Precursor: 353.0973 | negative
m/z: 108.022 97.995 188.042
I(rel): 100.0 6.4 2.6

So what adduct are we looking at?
[M-H]-
Exact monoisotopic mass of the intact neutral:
354.1038
What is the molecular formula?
C19H18N2O3S
Identify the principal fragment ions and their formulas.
108.022 C6H4O2-, 97.995 C3H2N2S-
Sum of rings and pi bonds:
12
Assigned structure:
COc1ccc(OCC(=O)Nc2ncc(Cc3ccccc3)s2)cc1
Instrument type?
Bruker timsTOF Pro 2
Collision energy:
60 eV
Collision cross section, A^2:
194.9
